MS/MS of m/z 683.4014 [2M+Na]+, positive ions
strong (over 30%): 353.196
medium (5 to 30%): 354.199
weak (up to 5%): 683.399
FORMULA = C18H26N4O2
INSTRUMENT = Bruker timsTOF Pro 2
COLLISION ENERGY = 20 eV
CCS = 245.9
